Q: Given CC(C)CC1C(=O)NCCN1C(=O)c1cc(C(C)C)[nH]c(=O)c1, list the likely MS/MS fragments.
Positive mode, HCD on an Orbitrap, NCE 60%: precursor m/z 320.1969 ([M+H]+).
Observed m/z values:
Dominant (over 30%)	67.0538 [C5H7+] / 93.0695 [C7H9+] / 136.0752 [C8H10NO+] / 164.0702 [C9H10NO2+] / 207.1125 [C11H15N2O2+]
Intermediate (5 to 30%)	70.0648 [C4H8N+] / 81.0695 [C6H9+] / 91.0538 / 95.0487 [C6H7O+] / 108.0803 [C7H10N+] / 137.0831 [C8H11NO+] / 165.0656 [C8H9N2O2+] / 179.1176 [C10H15N2O+]
Minor (up to 5%)	56.0492 [C3H6N+] / 65.0383 [C5H5+] / 70.0283 [C3H4NO+] / 79.0538 [C6H7+] / 94.0648 [C6H8N+] / 118.0647 [C8H8N+] / 163.0863 [C9H11N2O+]
